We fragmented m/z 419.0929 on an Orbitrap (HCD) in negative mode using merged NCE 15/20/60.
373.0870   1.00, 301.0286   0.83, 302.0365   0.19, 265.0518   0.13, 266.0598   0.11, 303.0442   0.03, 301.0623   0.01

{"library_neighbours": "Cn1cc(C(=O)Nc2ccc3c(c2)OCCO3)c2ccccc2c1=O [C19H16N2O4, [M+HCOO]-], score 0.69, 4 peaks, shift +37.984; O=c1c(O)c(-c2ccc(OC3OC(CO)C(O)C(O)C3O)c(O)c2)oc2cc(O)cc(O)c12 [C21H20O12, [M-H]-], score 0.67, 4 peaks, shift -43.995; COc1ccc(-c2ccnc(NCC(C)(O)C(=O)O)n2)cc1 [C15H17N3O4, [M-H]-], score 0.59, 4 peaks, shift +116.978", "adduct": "[M+HCOO]-", "neutral_mass": "374.0946", "candidate_formulas": "C18H16ClFN4O2 (+0.3 ppm), C12H20F2N2O7S (-3.3 ppm), C14H9F3N10 (-4.5 ppm), C17H21Cl2FN2O2 (-4.6 ppm); 72 CHNOPSFCl formulas within 5 ppm", "formula": "C18H16ClFN4O2", "fragments": "373.0870 C18H15ClFN4O2-", "smiles": "Nc1cc2c(Nc3ccc(F)c(Cl)c3)ncnc2cc1OC1CCOC1"}
